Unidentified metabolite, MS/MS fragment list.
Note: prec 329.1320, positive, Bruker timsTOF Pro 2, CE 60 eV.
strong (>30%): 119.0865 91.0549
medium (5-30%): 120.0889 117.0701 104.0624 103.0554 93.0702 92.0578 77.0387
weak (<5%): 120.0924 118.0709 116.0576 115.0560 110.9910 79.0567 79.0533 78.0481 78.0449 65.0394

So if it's [M+H]+, the molecule itself is 329.1320 - 1.0073 = 328.1247 Da.
Formula: C18H20N2O2S, +0.5 ppm, RDBE 10 (one of 60 candidates at 10 ppm).
Breaking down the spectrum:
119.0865 C9H11+, loss of C9H10N2O2S
117.0701 C9H9+, loss of C9H12N2O2S
104.0624 C8H8+, loss of C10H13N2O2S
103.0554 C8H7+, loss of C10H14N2O2S
93.0702 C7H9+, loss of C11H12N2O2S
91.0549 C7H7+, loss of C11H14N2O2S; benzyl/tropylium
77.0387 C6H5+, loss of C12H16N2O2S; phenyl
The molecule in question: N2-cyclopropyl-N2-[(3,4-dimethylphenyl)methyl]thiophene-2,5-dicarboxamide (C18H20N2O2S), SMILES Cc1ccc(CN(C(=O)c2ccc(C(N)=O)s2)C2CC2)cc1C.
